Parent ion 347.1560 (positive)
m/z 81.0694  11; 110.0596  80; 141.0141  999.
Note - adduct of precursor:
[M+H]+
Molecular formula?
C19H20F2N2O2
Note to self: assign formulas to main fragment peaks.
141.0141 C7H3F2O+; 110.0596 C6H8NO+
Which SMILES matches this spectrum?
Cc1cccnc1OCC1CCN(C(=O)c2c(F)cccc2F)CC1
MS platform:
Orbitrap ID-X
Collision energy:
NCE 60%
